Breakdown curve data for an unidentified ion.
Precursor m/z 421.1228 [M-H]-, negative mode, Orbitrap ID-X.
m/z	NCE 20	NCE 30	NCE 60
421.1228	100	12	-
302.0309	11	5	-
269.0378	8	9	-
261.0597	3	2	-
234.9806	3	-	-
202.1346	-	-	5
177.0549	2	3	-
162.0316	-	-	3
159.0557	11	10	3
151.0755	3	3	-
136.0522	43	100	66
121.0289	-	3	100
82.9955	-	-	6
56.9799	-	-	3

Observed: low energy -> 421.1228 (C23H21N2O4S-) base peak; high energy -> 121.0289 (C7H5O2-) base peak.
1. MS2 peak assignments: 159.0557 C9H7N2O-, 136.0522 C8H8O2-, 121.0289 C7H5O2-
2. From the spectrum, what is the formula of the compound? C23H22N2O4S
3. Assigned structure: COc1ccc(CC(=O)Nc2ccc3c(c2)N(C(=O)c2cccs2)CC3)cc1OC
